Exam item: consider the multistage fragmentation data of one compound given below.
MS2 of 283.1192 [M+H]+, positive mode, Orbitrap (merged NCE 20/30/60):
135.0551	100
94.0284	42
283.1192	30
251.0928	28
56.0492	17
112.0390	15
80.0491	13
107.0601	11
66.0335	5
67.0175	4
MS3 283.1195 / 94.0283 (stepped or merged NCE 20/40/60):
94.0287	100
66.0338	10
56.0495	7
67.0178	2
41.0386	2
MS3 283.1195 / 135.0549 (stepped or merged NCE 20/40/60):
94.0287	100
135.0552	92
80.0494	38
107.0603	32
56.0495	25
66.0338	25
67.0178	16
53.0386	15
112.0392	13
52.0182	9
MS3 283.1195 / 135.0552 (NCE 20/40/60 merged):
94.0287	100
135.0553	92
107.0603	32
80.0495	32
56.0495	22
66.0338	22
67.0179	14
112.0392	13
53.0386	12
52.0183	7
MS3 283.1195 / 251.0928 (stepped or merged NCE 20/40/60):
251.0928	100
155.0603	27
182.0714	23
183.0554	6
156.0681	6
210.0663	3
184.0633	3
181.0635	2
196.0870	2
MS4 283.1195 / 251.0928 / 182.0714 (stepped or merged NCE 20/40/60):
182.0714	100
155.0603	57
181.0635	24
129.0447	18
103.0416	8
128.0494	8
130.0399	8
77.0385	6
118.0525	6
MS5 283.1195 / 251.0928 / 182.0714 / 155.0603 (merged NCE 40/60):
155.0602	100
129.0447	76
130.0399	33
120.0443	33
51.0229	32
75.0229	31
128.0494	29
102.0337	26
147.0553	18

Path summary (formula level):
C15H15N4O2+, minus C8H8N2O gives C7H7N2O+
C15H15N4O2+, minus C8H8N2O gives C7H7N2O+
C15H15N4O2+, minus CH4O gives C14H11N4O+
{"formula": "C15H14N4O2", "smiles": "COc1ccccc1-c1noc(-c2cnc(C)nc2C)n1"}
